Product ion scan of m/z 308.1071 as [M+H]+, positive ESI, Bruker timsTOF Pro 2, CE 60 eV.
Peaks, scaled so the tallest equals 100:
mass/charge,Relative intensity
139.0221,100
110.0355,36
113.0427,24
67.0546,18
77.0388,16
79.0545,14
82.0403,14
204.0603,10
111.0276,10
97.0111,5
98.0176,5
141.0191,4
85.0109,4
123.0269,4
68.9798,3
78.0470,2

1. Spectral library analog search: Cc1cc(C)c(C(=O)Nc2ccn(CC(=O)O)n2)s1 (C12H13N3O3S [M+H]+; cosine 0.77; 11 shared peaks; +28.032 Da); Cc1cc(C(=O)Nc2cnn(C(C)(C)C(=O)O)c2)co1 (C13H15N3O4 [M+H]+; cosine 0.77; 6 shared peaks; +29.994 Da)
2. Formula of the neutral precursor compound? C14H17N3O3S
3. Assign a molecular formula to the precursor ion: C14H18N3O3S+
4. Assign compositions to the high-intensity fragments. 139.0221 C7H7OS+; 113.0427 C6H9S+; 110.0355 C4H4N3O+
5. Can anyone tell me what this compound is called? 2-[3-(4,5-dimethylthiophene-2-amido)-1H-pyrazol-1-yl]-2-methylpropanoic acid
6. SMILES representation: Cc1cc(C(=O)Nc2ccn(C(C)(C)C(=O)O)n2)sc1C
